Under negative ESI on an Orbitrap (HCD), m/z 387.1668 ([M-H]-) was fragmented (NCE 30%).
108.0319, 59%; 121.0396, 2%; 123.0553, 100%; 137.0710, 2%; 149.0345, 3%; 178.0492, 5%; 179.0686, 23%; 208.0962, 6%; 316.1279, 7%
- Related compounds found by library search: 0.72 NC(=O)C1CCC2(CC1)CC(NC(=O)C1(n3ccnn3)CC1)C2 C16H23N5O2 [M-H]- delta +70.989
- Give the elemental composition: C19H24N4O5
- Assign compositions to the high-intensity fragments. 316.1279 C16H18N3O4-, 123.0553 C6H7N2O-, 108.0319 C5H4N2O-
- Name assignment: N-[(3,5-DIMETHOXYPHENYL)METHYL]-2-({5-[(ETHYLCARBAMOYL)AMINO]PYRIDIN-2-YL}OXY)ACETAMIDE
- Candidate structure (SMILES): CCNC(=O)Nc1ccc(OCC(=O)NCc2cc(OC)cc(OC)c2)nc1
